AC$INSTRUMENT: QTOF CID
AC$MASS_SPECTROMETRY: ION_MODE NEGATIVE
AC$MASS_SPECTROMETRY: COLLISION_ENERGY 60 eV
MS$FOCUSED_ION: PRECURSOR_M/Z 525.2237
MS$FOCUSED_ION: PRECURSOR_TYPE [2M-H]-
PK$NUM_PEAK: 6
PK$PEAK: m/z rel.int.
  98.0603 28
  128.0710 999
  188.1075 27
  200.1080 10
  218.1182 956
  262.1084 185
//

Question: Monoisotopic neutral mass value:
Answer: 263.1158
Question: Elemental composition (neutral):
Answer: C14H17NO4
Question: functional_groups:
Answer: carboxylic acid; amide; benzene ring
Question: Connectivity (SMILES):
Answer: O=C(O)c1cccc(CNC(=O)C2CCCOC2)c1
